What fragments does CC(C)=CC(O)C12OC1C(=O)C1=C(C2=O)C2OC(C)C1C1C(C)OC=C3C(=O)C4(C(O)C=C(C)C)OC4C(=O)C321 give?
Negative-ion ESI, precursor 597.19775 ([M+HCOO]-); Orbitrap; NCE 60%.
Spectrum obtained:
- 44.99784(383)
- 95.05005(176) C6H7O-
- 103.05496(464) C8H7-
- 119.04994(949) C8H7O-
- 123.04496(211) C7H7O2-
- 147.04481(999) C9H7O2-
- 163.03975(343) C9H7O3-
- 191.03444(230) C10H7O4-
